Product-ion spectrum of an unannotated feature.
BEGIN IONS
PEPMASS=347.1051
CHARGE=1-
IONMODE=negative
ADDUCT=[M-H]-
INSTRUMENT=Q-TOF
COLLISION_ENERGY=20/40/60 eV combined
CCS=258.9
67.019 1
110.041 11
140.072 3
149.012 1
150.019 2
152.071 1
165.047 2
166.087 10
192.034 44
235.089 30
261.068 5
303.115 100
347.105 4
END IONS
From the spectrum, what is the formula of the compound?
C17H17FN2O5
SMILES:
c1cc(C(=O)N(CC(=O)Nc2ccc(F)cc2)C(C)C)oc1C(=O)O
